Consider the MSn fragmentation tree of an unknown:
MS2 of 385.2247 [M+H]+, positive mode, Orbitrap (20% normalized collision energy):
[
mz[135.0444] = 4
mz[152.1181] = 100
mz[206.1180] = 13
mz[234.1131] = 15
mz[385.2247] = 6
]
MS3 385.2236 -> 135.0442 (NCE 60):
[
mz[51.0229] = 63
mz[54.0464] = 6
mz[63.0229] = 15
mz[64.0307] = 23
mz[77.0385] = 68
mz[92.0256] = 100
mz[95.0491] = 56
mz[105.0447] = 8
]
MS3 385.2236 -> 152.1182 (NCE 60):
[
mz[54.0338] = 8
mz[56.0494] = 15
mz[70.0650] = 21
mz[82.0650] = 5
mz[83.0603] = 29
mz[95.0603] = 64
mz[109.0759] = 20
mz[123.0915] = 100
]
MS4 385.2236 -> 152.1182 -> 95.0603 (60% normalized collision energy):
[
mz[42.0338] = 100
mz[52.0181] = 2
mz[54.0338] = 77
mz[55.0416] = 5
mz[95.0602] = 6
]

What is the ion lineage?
C21H29N4O3+ -(C13H22N4O)-> C8H7O2+
C21H29N4O3+ -(C13H15NO3)-> C8H14N3+ -(C3H7N)-> C5H7N2+
FORMULA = C21H28N4O3
SMILES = c1(OC)ccccc1C(=O)NC(C(=O)N1CCC(c2nccn2C)C1)C(C)C
